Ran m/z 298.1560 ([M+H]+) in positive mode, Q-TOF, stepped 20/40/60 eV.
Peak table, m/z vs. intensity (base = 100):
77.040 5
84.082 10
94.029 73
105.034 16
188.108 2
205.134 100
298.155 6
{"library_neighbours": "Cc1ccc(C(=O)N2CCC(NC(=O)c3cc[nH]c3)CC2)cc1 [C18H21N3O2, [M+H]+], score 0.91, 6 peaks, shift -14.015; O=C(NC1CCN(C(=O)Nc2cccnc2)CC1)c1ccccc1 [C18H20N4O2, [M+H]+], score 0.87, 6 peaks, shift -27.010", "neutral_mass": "297.1477", "formula": "C17H19N3O2", "fragments": "205.134 C12H17N2O+, 105.034 C7H5O+, 94.029 C5H4NO+, 84.082 C5H10N+, 77.040 C6H5+", "smiles": "C1CC(NC(=O)c2ccccc2)CCN1C(=O)c1cc[nH]c1"}
